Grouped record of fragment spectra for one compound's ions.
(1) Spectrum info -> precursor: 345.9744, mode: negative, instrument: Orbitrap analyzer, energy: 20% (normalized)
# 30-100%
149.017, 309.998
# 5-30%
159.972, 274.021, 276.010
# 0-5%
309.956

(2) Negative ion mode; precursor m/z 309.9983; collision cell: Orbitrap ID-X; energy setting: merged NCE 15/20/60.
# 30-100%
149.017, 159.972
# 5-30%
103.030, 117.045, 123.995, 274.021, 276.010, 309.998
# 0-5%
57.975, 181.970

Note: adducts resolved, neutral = 311.0050 from 345.9744 as [M+Cl]-, 311.0056 from 309.9983 as [M-H]-.
Q: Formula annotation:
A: C13H11Cl2N3S
Q: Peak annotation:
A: from the [M-H]- precursor, 274.021 C13H9ClN3S-; 159.972 C6H4Cl2N-; 149.017 C7H5N2S-; 123.995 C6H3ClN-
Q: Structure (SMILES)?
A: S=C(NCc1ccncc1)Nc1ccc(Cl)cc1Cl
